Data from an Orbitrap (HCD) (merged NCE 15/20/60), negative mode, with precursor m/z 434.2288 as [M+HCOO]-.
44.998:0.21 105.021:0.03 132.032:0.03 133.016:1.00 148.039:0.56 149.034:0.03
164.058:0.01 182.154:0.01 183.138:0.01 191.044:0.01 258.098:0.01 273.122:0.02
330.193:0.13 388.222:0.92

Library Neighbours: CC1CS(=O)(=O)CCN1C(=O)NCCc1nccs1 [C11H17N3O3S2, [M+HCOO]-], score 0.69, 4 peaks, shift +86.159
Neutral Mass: 389.2315
Candidate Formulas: C18H35ClF3NO2 (-0.6 ppm), C19H33F2N3OS (-1.7 ppm), C21H31N3O4 (-2.2 ppm); 20 CHNOPSFCl formulas within 5 ppm
Formula: C21H31N3O4
Fragments: 388.222 C21H30N3O4-, 148.039 C8H6NO2-
Smiles: c1cc(OCC(N)=O)c(OC)cc1C=NNC(=O)C1CCC(C(C)(C)C)CC1
